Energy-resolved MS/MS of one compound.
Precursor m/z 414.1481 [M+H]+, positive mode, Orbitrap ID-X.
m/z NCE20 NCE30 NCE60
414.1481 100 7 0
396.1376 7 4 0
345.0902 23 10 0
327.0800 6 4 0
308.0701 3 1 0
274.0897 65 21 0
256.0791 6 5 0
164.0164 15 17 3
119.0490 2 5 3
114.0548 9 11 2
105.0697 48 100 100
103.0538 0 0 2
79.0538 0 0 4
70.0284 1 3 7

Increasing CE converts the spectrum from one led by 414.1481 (C21H24N3O4S+) to one led by 105.0697 (C8H9+).
{"formula": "C21H23N3O4S", "smiles": "Cc1cccc(CN2N=C(C(=O)N3CCOCC3)S(=O)(=O)c3ccc(C)cc32)c1"}
